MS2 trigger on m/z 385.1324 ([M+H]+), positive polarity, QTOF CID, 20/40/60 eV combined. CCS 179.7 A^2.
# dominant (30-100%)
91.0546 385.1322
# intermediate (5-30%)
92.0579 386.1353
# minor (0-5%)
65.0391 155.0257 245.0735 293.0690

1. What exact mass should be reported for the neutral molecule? 384.1241
2. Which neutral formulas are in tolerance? C14H21ClN8OS (+1.0 ppm), C21H21ClN2O3 (+2.7 ppm), C19H17FN4O4 (+4.5 ppm), C15H16N10OS (+5.7 ppm); 134 CHNOPSFCl formulas within 10 ppm
3. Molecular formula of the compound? C21H21ClN2O3
4. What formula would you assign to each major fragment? 91.0546 C7H7+
5. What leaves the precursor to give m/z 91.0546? C14H15ClN2O3
6. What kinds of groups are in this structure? imide, methoxy, tertiary amine, benzene ring, pyrrolidine, aryl chloride
7. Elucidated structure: COc1cccc(CN2C(=O)C3CN(Cc4ccccc4)CC3C2=O)c1Cl
8. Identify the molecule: (3aR,6aS)-5-benzyl-2-[(2-chloro-3-methoxyphenyl)methyl]-octahydropyrrolo[3,4-c]pyrrole-1,3-dione
